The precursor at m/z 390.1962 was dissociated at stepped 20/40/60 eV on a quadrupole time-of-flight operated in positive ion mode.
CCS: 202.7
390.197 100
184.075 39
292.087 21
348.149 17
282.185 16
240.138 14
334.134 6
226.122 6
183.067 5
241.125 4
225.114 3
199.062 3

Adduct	[M+H]+
Formula	C19H27N5O2S
Fragments	348.149 C16H22N5O2S+, 334.134 C15H20N5O2S+, 292.087 C12H14N5O2S+, 225.114 C13H13N4+
Groups	sulfonamide, benzene ring, imidazole, pyrazole
Name	1-butyl-N,N-dimethyl-2-[1-(propan-2-yl)-1H-pyrazol-4-yl]-1H-1,3-benzodiazole-5-sulfonamide
Smiles	CCCCn1c(-c2cnn(C(C)C)c2)nc2cc(S(=O)(=O)N(C)C)ccc21
